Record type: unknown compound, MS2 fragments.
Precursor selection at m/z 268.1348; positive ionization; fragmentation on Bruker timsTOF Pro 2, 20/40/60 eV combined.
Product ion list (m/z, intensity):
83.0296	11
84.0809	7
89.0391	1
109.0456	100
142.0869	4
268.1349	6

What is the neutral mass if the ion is [M+H]+? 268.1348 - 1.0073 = 267.1275 Da.
Searched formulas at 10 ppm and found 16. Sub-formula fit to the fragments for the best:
C14H18FNO3 +1.7 ppm, 100%
C7H15F2N7O2 +7.5 ppm, 18%
C12H15F2N5 -7.6 ppm, 97%
With C14H18FNO3, the peak at m/z 142.0869 becomes C7H12NO2+; with C12H15F2N5 it stays unassigned.
Fragment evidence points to C14H18FNO3; deviation +1.7 ppm, 6 rings plus double bonds.
My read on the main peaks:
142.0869 C7H12NO2+, loss of C7H7FO
109.0456 C7H6F+, loss of C7H13NO3; fluorobenzyl
84.0809 C5H10N+, loss of C9H9FO3; tetrahydropyridinium (piperidine type)
Interpreted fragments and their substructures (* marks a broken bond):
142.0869 *C1CCCN(C(=O)CO)C1
109.0456 *Cc1ccccc1F
84.0809 *C1CCCN(*)C1
Result: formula C14H18FNO3, SMILES O=C(CO)N1CCCC(OCc2ccccc2F)C1
